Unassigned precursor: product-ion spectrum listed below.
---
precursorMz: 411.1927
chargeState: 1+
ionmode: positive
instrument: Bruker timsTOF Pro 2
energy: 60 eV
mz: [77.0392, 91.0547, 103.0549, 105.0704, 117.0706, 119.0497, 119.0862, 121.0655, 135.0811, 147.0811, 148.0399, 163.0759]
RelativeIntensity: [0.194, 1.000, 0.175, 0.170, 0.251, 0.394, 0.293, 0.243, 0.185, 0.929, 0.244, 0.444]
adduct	[M+H]+
formula	C23H26N2O5
smiles	CCOc1cc2c(cc1CNC(=O)CCCn1c(=O)oc3ccccc31)OC(C)C2
